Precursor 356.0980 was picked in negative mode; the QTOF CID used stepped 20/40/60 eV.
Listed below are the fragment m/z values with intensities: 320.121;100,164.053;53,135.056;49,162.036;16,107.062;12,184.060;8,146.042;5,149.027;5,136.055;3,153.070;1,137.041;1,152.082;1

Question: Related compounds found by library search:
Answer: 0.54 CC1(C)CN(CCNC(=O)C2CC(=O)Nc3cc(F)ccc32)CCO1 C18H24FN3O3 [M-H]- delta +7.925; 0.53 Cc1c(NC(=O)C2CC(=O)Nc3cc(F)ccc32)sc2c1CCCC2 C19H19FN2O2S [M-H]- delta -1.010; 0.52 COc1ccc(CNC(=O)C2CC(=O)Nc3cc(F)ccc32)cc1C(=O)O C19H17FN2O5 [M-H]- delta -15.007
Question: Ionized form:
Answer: [M+Cl]-
Question: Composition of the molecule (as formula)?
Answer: C16H17F2N3O2
Question: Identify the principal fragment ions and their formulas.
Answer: 320.121 C16H16F2N3O2-, 184.060 C9H8F2NO-, 162.036 C9H5FNO-, 135.056 C7H7N2O-, 107.062 C6H7N2-
Question: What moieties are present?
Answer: amide; benzene ring; imidazole; aryl fluoride
Question: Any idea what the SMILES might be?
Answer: O=C(CCc1cc(F)ccc1F)NC1(c2ncc[nH]2)CCOC1
